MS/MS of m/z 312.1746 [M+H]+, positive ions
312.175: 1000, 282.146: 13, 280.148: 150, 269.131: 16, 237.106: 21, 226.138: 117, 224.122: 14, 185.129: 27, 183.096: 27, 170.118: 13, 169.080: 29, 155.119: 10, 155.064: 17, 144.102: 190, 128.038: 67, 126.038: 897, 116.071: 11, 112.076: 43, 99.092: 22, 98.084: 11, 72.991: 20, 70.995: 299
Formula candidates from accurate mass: C13H19F2N7 (+1.0 ppm), C15H25N3O2S (+1.8 ppm), C12H24ClF2N5 (-4.8 ppm); 25 CHNOPSFCl formulas within 10 ppm. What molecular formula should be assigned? C15H25N3O2S. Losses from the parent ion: CH4O (methanol) to 280.148. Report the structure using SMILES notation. CCc1nc(CN2CCCN(C(=O)CCOC)CC2)cs1. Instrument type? Bruker timsTOF Pro 2. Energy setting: stepped 20/40/60 eV. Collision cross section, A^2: 166.4.
